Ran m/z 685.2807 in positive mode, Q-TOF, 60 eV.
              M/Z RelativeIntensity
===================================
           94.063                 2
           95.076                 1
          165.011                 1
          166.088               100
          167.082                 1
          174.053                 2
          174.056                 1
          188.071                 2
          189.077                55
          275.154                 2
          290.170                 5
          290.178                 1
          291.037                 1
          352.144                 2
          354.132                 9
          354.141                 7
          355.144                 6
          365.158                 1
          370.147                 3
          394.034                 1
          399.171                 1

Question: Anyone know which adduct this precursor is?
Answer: [2M+Na]+
Question: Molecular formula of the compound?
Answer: C15H25NO5S
Question: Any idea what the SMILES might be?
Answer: COc1cc(C)c(NS(=O)(=O)CC(OC)C(C)C)cc1OC
